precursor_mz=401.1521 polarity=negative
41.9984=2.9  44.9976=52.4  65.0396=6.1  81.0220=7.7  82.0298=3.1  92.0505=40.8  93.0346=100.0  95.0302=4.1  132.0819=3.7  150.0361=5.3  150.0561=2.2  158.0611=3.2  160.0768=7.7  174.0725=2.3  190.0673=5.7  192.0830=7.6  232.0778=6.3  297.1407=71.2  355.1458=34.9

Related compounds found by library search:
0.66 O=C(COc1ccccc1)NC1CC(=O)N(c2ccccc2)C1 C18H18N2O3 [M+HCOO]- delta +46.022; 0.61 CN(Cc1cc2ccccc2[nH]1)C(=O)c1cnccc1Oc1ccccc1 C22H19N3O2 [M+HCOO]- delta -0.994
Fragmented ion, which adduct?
[M+HCOO]-
neutral_monoisotopic_mass:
356.1536
Formulas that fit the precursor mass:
C20H21FN2O3 (+0.8 ppm), C13H21FN8OS (-1.1 ppm), C15H24F4N2OS (-1.8 ppm); 34 CHNOPSFCl formulas within 5 ppm
Formula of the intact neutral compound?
C20H21FN2O3
Annotated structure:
O=C(COc1ccccc1)NCC1CC(=O)N(Cc2ccc(F)cc2)C1
Which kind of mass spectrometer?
Orbitrap ID-X, MSn scans merged into one pseudo-MS2
Collision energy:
NCE 15/20/40/60 merged
